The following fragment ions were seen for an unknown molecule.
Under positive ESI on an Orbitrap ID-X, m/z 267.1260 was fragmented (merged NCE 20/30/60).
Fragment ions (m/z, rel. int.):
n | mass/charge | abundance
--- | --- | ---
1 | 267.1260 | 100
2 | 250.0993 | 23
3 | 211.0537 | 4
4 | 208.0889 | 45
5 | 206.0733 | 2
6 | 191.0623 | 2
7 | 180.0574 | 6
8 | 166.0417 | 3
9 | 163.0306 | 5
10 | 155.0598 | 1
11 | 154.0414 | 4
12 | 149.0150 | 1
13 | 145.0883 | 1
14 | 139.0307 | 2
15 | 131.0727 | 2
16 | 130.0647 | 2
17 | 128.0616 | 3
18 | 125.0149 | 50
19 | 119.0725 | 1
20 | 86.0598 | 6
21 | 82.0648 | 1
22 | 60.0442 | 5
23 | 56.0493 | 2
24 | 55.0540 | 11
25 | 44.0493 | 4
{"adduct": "[M+H]+", "formula": "C14H19ClN2O", "smiles": "c1(CC2CC(NC(C)=O)CCN2)ccc(Cl)cc1"}
